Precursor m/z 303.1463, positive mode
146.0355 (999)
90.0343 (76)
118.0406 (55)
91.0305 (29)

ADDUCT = [M+H]+
FORMULA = C15H18N4O3
RDBE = 9
SMILES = O=C(NC1CC(O)C12CCOCC2)c1cnn2ncccc12
INSTRUMENT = Bruker timsTOF Pro 2
COLLISION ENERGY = 60 eV
CCS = 170.0
